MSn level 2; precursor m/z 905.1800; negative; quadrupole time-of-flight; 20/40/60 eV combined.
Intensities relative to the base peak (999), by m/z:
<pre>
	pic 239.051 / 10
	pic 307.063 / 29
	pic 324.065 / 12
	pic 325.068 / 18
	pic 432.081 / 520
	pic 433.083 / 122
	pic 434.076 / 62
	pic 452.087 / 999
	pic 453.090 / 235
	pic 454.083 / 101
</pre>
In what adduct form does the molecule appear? [2M-H]-. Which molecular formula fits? C20H21ClFN3O4S. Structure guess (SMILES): CCNS(=O)(=O)c1ccc(F)c(C(=O)N2CCN(Cc3cccc(Cl)c3)C(=O)C2)c1.
